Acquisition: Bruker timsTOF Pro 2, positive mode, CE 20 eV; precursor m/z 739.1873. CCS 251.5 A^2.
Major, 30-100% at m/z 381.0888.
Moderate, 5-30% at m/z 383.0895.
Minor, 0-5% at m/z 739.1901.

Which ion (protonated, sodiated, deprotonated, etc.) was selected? [2M+Na]+
Elemental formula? C18H18N2O4S
